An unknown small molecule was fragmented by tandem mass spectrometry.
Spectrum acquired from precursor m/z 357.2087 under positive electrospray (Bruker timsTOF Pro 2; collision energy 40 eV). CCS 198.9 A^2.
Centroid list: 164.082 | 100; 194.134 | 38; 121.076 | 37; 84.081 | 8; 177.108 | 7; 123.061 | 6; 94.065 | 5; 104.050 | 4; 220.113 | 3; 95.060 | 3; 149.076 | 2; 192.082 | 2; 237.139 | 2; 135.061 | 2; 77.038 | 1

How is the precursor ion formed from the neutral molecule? [M+H]+
Can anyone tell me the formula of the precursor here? C20H26FN4O+
Identify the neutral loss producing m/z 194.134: C8H9N3O
Class-specific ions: 84.081 = tetrahydropyridinium (piperidine type)
Write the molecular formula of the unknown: C20H25FN4O
Functional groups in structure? urea; benzene ring; piperidine; imidazole; aryl fluoride
What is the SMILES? Cc1cc(F)ccc1C1CCN(C(=O)NC2CCc3[nH]cnc3C2)CC1
Compound: 4-(4-fluoro-2-methylphenyl)-N-(4,5,6,7-tetrahydro-1H-1,3-benzodiazol-5-yl)piperidine-1-carboxamide
